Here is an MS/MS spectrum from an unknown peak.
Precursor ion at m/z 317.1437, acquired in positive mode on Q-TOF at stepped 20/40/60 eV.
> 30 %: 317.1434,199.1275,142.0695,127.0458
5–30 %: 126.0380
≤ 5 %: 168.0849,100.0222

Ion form [M+H]+; neutral M computed as 317.1437 - 1.0073 = 316.1364.
Taking C16H20N4OS from the 43 candidates at 10 ppm (+2.0 ppm error, RDBE 9).
Key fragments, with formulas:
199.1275 C10H19N2S+, loss of C6H2N2O
142.0695 C7H12NS+, loss of C9H9N3O
127.0458 C6H9NS+, loss of C10H12N3O
126.0380 C6H8NS+, loss of C10H13N3O
Proposed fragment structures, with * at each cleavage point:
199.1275 *N(C)C(C)c1sc(C(C)C)nc1C
142.0695 *c1sc(C(C)C)nc1C
Conclusion: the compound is Cc1nc(C(C)C)sc1C(C)N(C)C(=O)c1cc(C#N)c[nH]1, formula C16H20N4OS.
